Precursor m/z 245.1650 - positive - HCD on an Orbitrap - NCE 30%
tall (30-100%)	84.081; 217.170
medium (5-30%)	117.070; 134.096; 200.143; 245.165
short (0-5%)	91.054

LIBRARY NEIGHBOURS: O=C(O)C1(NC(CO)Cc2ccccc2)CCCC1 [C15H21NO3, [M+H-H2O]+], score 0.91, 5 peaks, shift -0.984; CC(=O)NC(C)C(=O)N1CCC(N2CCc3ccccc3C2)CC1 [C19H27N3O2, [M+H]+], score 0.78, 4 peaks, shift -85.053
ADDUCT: [M+H]+
CANDIDATE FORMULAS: C15H20N2O (+0.7 ppm), C12H21FN2O2 (-4.0 ppm)
FORMULA: C15H20N2O
PRECURSOR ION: C15H21N2O+
DIAGNOSTIC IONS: 91.054 = benzyl/tropylium; 84.081 = tetrahydropyridinium (piperidine type)
NP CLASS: Alkaloids; Lysine alkaloids; Quinolizidine alkaloids
SMILES: O=C1NC(Cc2ccccc2)CN2CCCCC12
NAME: Verruculotoxin
REPORTED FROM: Talaromyces verruculosus
